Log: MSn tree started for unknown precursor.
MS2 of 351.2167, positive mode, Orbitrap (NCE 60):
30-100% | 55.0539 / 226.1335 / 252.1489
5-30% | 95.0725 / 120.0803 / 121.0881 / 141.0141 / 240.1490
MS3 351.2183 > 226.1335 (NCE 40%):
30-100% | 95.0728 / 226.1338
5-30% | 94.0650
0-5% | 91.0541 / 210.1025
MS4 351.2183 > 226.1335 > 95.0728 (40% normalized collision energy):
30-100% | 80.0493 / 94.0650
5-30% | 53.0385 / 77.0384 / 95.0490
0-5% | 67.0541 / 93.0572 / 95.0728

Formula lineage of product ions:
C21H27N4O+ -(C7H11NO)-> C14H16N3+ -(C8H7N2)-> C6H9N+
ADDUCT: [M+H]+
FORMULA: C21H26N4O
SMILES: Cc1ccccc1Nc1nccc(C2CCCN(C(=O)C3CCC3)C2)n1
